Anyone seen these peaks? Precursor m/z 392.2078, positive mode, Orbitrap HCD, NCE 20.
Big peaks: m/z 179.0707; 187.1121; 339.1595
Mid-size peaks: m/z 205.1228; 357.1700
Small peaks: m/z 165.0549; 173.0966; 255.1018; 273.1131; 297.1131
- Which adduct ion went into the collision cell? [M+NH4]+
- Provide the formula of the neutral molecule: C21H26O6
- SMILES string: COc1cc(CCc2ccc(OCC(O)C(C)(C)O)cc2)cc2c1OCO2
